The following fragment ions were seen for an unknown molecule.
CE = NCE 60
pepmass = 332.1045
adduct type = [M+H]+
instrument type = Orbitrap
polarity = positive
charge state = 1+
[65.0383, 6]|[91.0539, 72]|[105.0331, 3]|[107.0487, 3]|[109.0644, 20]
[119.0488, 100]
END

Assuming [M+H]+, what neutral mass results? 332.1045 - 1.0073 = 331.0972 Da.
Mass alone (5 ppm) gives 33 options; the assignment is C18H18ClNO3, error -0.9 ppm, RDBE 10.
Here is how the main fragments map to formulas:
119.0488 C8H7O+, loss of C10H12ClNO2
109.0644 C7H9O+, loss of C11H10ClNO2
107.0487 C7H7O+, loss of C11H12ClNO2
91.0539 C7H7+, loss of C11H12ClNO3; benzyl/tropylium
Cleavage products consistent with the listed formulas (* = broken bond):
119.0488 *C(=O)c1ccccc1C
107.0487 *C(=O)c1ccccc1*
91.0539 *c1ccccc1C
The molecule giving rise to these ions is Cc1ccccc1C(=O)OCC(=O)NCCc1ccc(Cl)cc1 (C18H18ClNO3).
